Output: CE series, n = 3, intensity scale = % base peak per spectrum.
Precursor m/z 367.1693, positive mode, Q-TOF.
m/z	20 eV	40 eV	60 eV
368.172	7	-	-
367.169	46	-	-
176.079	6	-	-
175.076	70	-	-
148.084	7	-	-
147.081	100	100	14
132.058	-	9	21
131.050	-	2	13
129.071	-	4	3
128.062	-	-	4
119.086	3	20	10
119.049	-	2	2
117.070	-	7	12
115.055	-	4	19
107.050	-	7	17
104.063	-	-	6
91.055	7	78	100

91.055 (C7H7+) becomes the base peak at high energy, while 147.081 (C10H11O+) holds that role at low energy.
Which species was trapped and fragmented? [M+H]+. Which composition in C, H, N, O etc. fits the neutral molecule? C18H26N2O4S. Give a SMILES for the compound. CCS(=O)(=O)N1CCC(NC(=O)C2(c3ccccc3OC)CC2)CC1.
